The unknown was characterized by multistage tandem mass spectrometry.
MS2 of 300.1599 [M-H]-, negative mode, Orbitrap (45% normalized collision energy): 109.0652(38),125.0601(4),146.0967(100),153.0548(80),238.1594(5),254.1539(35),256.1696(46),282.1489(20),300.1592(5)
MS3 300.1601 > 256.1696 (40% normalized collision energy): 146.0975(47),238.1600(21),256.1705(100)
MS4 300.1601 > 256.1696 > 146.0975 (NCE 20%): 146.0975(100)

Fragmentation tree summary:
C18H22NO3- -(CO2)-> C17H22NO- -(C7H10O)-> C10H12N-
Question: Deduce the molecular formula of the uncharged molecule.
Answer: C18H23NO3
Question: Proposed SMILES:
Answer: O=C(Nc1cccc2c1CCCC2)C1CCCCC1C(=O)O
